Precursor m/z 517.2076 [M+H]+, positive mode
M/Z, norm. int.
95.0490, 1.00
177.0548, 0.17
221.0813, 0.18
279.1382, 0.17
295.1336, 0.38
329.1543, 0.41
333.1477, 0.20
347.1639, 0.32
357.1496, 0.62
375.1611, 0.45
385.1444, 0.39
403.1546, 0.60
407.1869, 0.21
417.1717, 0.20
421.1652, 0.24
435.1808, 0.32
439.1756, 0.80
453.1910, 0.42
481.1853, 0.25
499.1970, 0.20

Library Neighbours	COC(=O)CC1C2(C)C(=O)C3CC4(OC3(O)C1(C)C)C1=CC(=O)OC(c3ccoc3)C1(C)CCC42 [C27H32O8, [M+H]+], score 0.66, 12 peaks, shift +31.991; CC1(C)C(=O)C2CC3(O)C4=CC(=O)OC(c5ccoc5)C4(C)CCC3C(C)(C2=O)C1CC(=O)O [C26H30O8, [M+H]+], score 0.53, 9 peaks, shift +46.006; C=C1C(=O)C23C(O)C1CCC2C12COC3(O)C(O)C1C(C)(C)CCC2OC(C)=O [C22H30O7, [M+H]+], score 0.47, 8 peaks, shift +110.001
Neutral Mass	516.1995
Candidate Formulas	C27H32O10 (+1.5 ppm), C21H42ClN2O4PS2 (-1.7 ppm), C15H34FN10O3PS2 (+4.8 ppm); 196 CHNOPSFCl formulas within 5 ppm
Formula	C27H32O10
Fragments	453.1910 C26H29O7+, 439.1756 C25H27O7+, 435.1808 C26H27O6+, 403.1546 C25H23O5+, 375.1611 C24H23O4+, 347.1639 C23H23O3+, 295.1336 C19H19O3+, 95.0490 C6H7O+
Class	Lipids and lipid-like molecules > Fatty Acyls > Eicosanoids
Np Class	Terpenoids > Triterpenoids
Smiles	COC(=O)C(O)C1C2(C)CC3(O)C(C(=O)C2O)C24OC25CC(=O)OC(c2ccoc2)C5(C)CCC4C13C
Instrument	Orbitrap ID-X
Collision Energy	NCE 30
